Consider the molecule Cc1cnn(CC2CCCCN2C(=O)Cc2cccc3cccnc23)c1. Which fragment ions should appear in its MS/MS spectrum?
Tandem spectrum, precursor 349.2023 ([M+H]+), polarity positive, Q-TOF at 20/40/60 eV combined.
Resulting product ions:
mz  rel_int
98.097  0.044
115.055  0.029
141.058  0.023
142.066  1.000
170.061  0.812
180.150  0.084
267.149  0.206
349.202  0.023
Ion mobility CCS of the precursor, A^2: 180.0
